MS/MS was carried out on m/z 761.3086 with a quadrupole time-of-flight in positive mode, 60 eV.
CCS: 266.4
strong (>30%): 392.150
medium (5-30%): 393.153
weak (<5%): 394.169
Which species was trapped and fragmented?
[2M+Na]+
What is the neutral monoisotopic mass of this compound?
369.1601
Suggest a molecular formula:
C19H20FN5O2
Rings/DBs:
12
